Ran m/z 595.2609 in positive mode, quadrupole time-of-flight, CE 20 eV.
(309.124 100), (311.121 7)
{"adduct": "[2M+Na]+", "formula": "C13H22N2O3S", "precursor_ion": "C26H44N4NaO6S2+", "fragments": "309.124 C13H22N2NaO3S+"}
